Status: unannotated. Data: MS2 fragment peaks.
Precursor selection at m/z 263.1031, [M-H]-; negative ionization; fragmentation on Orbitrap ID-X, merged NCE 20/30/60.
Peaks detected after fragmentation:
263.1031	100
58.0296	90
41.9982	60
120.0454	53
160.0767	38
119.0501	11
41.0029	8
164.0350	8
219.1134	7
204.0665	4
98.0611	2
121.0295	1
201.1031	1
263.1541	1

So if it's [M-H]-, the molecule itself is 263.1031 + 1.0073 = 264.1104 Da.
9 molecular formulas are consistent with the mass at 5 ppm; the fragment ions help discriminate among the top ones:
C7H17N6O3P +1.5 ppm, 97%
C11H18F2N2OS -1.6 ppm, 83%
C13H16N2O4 -2.4 ppm, 100%
Equal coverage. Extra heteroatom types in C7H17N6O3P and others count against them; C13H16N2O4 stands (-2.4 ppm, RDBE 7).
Fragments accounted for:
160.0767 C10H10NO-, loss of C3H5NO3
120.0454 C7H6NO-, loss of C6H9NO3
58.0296 C2H4NO-, loss of C11H11NO3
41.9982 CNO-, loss of C12H15NO3; cyanate
41.0029 C2HO-, loss of C11H14N2O3
Interpreted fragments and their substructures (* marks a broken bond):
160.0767 *c1ccc(C(=O)NC(*)(C)C)cc1
120.0454 *NC(=O)c1ccc(*)cc1
58.0296 *CC(N)=O
Confirmed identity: 4-[(1-carbamoyl-2-methylpropan-2-yl)carbamoyl]benzoic acid, C13H16N2O4, N(C(=O)c1ccc(C(=O)O)cc1)C(C)(C)CC(N)=O
